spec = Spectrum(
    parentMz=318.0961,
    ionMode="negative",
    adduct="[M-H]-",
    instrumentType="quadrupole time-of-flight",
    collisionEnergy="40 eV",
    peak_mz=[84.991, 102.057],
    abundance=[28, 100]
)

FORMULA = C14H16F3NO4
FRAGMENTS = 102.057 C4H8NO2-; 84.991 CF3O-
GROUPS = carboxylic acid; amide; benzene ring; trifluoromethyl
SMILES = CC(C)(NC(=O)CCc1ccccc1OC(F)(F)F)C(=O)O
NAME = 2-methyl-2-{3-[2-(trifluoromethoxy)phenyl]propanamido}propanoic acid
